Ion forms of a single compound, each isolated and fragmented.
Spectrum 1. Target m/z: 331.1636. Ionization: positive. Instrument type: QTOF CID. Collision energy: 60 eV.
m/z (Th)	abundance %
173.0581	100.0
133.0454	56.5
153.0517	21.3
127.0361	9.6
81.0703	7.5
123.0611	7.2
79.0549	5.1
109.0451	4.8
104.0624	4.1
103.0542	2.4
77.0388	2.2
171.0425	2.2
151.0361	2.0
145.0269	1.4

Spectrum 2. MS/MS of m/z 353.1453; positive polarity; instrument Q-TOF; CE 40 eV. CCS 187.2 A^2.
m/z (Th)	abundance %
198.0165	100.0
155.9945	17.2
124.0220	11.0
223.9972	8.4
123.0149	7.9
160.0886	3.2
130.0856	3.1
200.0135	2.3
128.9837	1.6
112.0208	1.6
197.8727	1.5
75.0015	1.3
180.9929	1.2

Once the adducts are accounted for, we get 330.1563 from 331.1636 as [M+H]+; 330.1561 from 353.1453 as [M+Na]+.
What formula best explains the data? C16H21F3N2O2
Key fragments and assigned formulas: from the [M+H]+ precursor, 173.0581 C9H8F3+; 104.0624 C8H8+; 81.0703 C6H9+
Proposed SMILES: Cc1cc(C(F)(F)F)ccc1CNC(=O)NC1CCC(O)CC1
